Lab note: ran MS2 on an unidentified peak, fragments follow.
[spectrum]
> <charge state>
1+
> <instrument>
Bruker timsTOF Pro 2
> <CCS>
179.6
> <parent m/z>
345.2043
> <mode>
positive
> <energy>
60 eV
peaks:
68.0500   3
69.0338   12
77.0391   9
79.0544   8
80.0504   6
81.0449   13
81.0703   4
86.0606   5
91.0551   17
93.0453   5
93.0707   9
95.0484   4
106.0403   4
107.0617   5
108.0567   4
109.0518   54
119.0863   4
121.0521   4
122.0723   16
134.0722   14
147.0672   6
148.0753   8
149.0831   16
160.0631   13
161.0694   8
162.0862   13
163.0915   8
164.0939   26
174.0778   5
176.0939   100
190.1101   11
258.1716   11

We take [M+H]+, so the intact neutral weighs 345.2043 - 1.0073 = 344.1970 Da.
Formula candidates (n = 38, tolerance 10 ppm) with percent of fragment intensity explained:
C15H29N4O3P -2.0 ppm, 94%
C17H24N6O2 +2.8 ppm, 98%
C12H22F2N10 -7.8 ppm, 96%
Fragment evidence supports C17H24N6O2 and C12H22F2N10 equally; accepted formula C17H24N6O2 at +2.8 ppm with RDBE 9.
How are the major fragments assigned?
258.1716 C14H20N5+, loss of C3H5NO2
176.0939 C8H10N5+, loss of C9H15NO2
164.0939 C7H10N5+, loss of C10H15NO2
160.0631 C7H6N5+, loss of C10H19NO2
149.0831 C7H9N4+, loss of C10H16N2O2
91.0551 C7H7+, loss of C10H18N6O2
69.0338 C4H5O+, loss of C13H20N6O
Proposed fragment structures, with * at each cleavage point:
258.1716 *CC(*)C1CCN(c2c(C)c(C)nc3ncnn23)CC1
164.0939 *N(*)c1c(C)c(C)nc2ncnn12
160.0631 *N(*)c1c(C)c(C)nc2ncnn12
149.0831 *c1c(C)c(C)nc2ncnn12
Taken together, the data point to Cc1nc2ncnn2c(N2CCC(C3CCC(C(N)=O)O3)CC2)c1C (C17H24N6O2).
